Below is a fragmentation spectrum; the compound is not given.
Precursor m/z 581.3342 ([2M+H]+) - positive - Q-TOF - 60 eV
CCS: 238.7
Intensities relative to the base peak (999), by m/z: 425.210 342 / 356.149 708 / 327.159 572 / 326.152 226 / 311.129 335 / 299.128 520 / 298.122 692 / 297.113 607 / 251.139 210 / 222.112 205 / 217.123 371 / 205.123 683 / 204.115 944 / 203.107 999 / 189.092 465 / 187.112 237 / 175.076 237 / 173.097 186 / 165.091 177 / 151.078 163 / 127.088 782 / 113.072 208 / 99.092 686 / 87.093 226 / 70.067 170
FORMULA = C16H22N2O3
SMILES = C(=CC)c1ccc(OCC(=O)N2CCC(N)C2)c(OC)c1
